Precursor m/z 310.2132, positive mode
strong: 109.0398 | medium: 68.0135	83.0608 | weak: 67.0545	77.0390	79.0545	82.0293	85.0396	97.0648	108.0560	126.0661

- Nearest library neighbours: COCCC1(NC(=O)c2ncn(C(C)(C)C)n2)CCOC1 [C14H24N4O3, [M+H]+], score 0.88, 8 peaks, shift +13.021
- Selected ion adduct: [M+H]+
- Composition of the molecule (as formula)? C16H27N3O3
- Structural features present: amide, methoxy, pyrazole
- Translate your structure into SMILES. COCC1(NC(=O)c2cn(C(C)(C)C)nc2C)CCOCC1
- Instrument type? Bruker timsTOF Pro 2
- CE: 60 eV
- CCS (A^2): 185.0
